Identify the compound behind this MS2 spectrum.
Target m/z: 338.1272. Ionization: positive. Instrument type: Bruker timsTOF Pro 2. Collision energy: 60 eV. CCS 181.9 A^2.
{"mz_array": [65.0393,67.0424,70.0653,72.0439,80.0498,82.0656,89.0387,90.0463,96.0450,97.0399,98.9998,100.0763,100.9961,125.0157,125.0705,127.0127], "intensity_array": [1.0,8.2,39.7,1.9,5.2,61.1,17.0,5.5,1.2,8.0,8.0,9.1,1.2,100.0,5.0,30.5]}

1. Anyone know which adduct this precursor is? [M+H]+
2. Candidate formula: C16H20ClN3O3
3. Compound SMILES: CC1OC2(CCN(C(=O)NCc3ccccc3Cl)CC2)NC1=O
